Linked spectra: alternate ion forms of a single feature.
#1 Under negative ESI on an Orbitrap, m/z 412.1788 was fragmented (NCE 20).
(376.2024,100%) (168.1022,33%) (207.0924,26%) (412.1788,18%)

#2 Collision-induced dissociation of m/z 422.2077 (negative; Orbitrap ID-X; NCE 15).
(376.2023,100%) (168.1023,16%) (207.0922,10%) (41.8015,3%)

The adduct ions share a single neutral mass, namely 377.2094 from 412.1788 as [M+Cl]-; 377.2095 from 422.2077 as [M+HCOO]-.
Question: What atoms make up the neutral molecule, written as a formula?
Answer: C23H27N3O2
Question: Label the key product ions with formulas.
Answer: from the [M+HCOO]- precursor, 376.2023 C23H26N3O2-, 207.0922 C14H11N2-, 168.1023 C9H14NO2-
Question: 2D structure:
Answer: O=C(NC1CCCCCC1CO)C(c1ccccc1)n1cnc2ccccc21
